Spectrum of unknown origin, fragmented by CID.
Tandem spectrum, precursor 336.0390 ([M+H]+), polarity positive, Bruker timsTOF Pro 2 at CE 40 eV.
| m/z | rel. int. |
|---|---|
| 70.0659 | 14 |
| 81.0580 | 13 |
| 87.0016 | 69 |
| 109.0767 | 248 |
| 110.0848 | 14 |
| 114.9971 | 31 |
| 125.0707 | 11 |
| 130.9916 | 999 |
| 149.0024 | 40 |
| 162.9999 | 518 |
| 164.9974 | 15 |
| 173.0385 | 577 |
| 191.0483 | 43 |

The [M+H]+ assignment implies a neutral mass of 336.0390 - 1.0073 = 335.0317 Da.
Accurate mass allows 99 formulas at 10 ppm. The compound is C12H12ClF2N3O2S (+3.1 ppm, 7 rings plus double bonds).
Taking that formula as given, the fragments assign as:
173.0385 C6H9N2O2S+, loss of C6H4ClF2N
130.9916 C3H3N2O2S+, loss of C9H10ClF2N
87.0016 C2H3N2S+, loss of C10H10ClF2NO2
The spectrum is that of N-(2-chloro-4,5-difluorophenyl)-1-(propan-2-yl)-1H-imidazole-4-sulfonamide, C12H12ClF2N3O2S, SMILES CC(C)n1cnc(S(=O)(=O)Nc2cc(F)c(F)cc2Cl)c1.
